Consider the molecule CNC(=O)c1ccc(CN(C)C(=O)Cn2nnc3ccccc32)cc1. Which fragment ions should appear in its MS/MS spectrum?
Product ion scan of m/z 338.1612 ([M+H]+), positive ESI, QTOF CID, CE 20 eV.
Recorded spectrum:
major, > 30 %:
148.0762 219.1133 310.1557
moderate, 5–30 %:
120.0814 176.0713 177.1029 251.1186 269.1289 279.1134 338.1622
minor, ≤ 5 %:
162.0919 191.1183 307.1196
Collision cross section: 171.5
